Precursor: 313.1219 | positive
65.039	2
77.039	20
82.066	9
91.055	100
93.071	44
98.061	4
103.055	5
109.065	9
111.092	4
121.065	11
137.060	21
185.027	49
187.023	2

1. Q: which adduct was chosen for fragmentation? [M+H]+
2. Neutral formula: C14H20N2O4S
3. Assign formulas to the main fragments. 185.027 C8H9O3S+, 121.065 C8H9O+, 93.071 C7H9+, 91.055 C7H7+, 77.039 C6H5+
4. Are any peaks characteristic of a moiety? 77.039 = phenyl
5. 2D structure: COc1ccc(C)cc1S(=O)(=O)N1CCC(C(N)=O)CC1
6. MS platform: Bruker timsTOF Pro 2
7. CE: 40 eV
8. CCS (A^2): 165.8
